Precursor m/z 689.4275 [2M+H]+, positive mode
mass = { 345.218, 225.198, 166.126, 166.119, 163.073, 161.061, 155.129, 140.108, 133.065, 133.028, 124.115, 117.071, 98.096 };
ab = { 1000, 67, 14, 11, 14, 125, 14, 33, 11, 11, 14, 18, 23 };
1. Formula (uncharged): C20H28N2O3
2. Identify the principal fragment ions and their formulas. 345.218 C20H29N2O3+; 161.061 C10H9O2+; 140.108 C8H14NO+
3. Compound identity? 4-[1-(2-cyclopropoxybenzoyl)piperidin-4-yl]-2-methylmorpholine
4. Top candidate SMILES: CC1CN(C2CCN(C(=O)c3ccccc3OC3CC3)CC2)CCO1
5. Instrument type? Bruker timsTOF Pro 2
6. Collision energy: 40 eV
7. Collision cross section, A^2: 264.8
